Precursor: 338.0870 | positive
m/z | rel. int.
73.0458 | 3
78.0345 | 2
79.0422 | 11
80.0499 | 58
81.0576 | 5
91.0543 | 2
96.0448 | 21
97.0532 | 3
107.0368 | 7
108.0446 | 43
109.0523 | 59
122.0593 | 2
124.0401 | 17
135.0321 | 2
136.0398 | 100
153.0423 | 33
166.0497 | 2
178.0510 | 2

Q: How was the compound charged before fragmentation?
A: [M+H]+
Q: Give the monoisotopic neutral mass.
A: 337.0796
Q: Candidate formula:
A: C13H17F2NO5S
Q: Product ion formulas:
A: 153.0423 C7H7NO3+; 136.0398 C7H6NO2+; 109.0523 C6H7NO+; 108.0446 C6H6NO+; 107.0368 C6H5NO+; 81.0576 C5H7N+; 80.0499 C5H6N+; 73.0458 C4H6F+
Q: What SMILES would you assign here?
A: CCOC(=O)c1ccc(NS(=O)(=O)CCC(C)(F)F)c(O)c1
Q: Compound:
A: ethyl 4-(3,3-difluorobutanesulfonamido)-3-hydroxybenzoate
Q: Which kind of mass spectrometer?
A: Bruker timsTOF Pro 2
Q: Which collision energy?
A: 60 eV
Q: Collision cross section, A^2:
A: 244.4
